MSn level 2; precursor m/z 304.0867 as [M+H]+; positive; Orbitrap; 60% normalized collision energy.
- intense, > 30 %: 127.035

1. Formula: C13H10F5N3
2. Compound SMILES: Cc1nc(NCc2c(F)cccc2F)cc(C(F)(F)F)n1
